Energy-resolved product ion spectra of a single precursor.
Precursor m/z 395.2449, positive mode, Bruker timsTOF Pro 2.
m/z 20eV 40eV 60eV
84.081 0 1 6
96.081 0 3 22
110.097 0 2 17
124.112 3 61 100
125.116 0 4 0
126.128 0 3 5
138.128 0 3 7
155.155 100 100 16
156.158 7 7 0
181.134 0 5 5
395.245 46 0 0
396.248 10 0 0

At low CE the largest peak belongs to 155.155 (C9H19N2+); by high CE, 124.112 (C8H14N+) is largest.
adduct: [M+H]+
fragments: 155.155 C9H19N2+, 124.112 C8H14N+, 110.097 C7H12N+, 96.081 C6H10N+
formula: C23H30N4O2
smiles: CN1CCCC1C1CCCN1C(=O)NCc1ccc(Cn2ccccc2=O)cc1
